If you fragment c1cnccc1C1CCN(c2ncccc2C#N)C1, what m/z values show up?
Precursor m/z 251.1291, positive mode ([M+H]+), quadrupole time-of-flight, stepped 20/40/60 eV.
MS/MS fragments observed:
strong (>30%): 118.066 [C8H8N+] 120.081 [C8H10N+] 251.130 [C15H15N4+]
medium (5-30%): 78.035 [C5H4N+] 91.055 [C7H7+] 93.058 [C6H7N+] 103.030 [C6H3N2+] 104.050 [C7H6N+] 106.066 [C7H8N+] 117.058 [C8H7N+]
